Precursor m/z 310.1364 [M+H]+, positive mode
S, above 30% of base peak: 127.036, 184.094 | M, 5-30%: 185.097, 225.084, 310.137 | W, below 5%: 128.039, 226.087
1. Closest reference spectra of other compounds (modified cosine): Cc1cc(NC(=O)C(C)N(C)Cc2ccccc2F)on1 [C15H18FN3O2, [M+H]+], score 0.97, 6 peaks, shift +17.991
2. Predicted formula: C15H17F2N3O2
3. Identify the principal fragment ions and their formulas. 225.084 C11H11F2N2O+, 184.094 C10H12F2N+, 127.036 C7H5F2+
4. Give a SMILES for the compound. Cc1cc(NC(=O)C(C)N(C)Cc2ccc(F)cc2F)on1
5. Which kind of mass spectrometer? Bruker timsTOF Pro 2
6. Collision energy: 20 eV
7. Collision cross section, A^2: 168.5
